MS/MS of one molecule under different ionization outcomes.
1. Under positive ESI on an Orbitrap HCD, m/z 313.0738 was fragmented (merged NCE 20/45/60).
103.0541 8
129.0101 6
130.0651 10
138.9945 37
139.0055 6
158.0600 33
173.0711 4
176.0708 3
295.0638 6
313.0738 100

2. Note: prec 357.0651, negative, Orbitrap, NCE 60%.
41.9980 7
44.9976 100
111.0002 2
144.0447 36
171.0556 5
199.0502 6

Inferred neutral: 312.0665 from 313.0738 as [M+H]+, 312.0669 from 357.0651 as [M+HCOO]-
1. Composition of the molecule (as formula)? C17H13ClN2O2
2. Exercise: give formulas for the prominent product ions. from the [M+H]+ precursor, 295.0638 C17H12ClN2O+, 173.0711 C10H9N2O+, 158.0600 C10H8NO+, 138.9945 C7H4ClO+, 130.0651 C9H8N+
3. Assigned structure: O=C(NCc1cncc(-c2ccco2)c1)c1cccc(Cl)c1
